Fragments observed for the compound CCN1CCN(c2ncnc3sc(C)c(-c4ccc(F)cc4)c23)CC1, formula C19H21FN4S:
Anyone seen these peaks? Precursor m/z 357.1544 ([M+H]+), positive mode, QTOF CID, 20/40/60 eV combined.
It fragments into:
Product m/z  Int. (%)  Annotation
98.099  6
113.107  5  C6H13N2+
152.052  7
189.017  9
215.080  6
225.071  6
225.077  6
244.046  5  C13H9FN2S+
286.081  100  C15H13FN3S+
287.068  6
287.076  9
287.092  6
288.073  11
288.077  5
312.095  11  C17H15FN3S+
357.153  90  C19H22FN4S+
